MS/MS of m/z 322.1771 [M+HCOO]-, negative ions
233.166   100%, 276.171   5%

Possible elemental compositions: C15H23N3O2 (-0.5 ppm), C10H24ClN7 (+2.6 ppm), C8H20FN9O (+5.1 ppm), C14H28ClNO2 (-7.1 ppm), C13H22F3N3 (+8.4 ppm); 9 CHNOPSFCl formulas within 10 ppm. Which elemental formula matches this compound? C15H23N3O2. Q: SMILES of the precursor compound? CC(CNC(=O)C(NC(N)=O)C(C)C)c1ccccc1. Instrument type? Bruker timsTOF Pro 2. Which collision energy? 20 eV. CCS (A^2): 177.8.
